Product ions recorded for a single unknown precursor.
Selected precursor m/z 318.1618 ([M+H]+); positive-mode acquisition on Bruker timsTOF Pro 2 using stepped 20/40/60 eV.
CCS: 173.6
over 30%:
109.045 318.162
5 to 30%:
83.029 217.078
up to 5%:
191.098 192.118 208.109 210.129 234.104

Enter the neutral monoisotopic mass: 317.1540
What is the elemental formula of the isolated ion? C17H21FN3O2+
Going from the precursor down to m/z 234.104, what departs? C5H8O
Which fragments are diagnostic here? 109.045 = fluorobenzyl
What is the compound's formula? C17H20FN3O2
Proposed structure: c1c(F)cccc1CN(CC1CCCO1)C(=O)c1cc(C)n[nH]1
What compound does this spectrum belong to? N-[(3-fluorophenyl)methyl]-3-methyl-N-[(oxolan-2-yl)methyl]-1H-pyrazole-5-carboxamide
